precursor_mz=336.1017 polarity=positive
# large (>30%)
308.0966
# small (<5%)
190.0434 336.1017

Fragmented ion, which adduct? [M+H]+
Suggest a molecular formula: C16H13N7S
Which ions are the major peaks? 190.0434 C9H8N3S+
What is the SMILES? Cc1cccnc1Nc1nc(-c2cccc(-n3cnnn3)c2)cs1
Instrument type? Orbitrap ID-X
Which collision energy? 15% (normalized)
